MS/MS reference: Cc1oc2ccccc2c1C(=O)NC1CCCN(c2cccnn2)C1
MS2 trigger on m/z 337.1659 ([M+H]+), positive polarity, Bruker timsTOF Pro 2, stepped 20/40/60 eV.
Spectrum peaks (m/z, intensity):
77.0393 (I=4) <C6H5+>
103.0545 (I=12) <C8H7+>
108.0561 (I=5) <C5H6N3+>
131.0496 (I=4) <C9H7O+>
134.0716 (I=4) <C7H8N3+>
159.0447 (I=100) <C10H7O2+>
162.1032 (I=16) <C9H12N3+>
179.1296 (I=6) <C9H15N4+>
205.1091 (I=4) <C10H13N4O+>
337.1668 (I=66) <C19H21N4O2+>
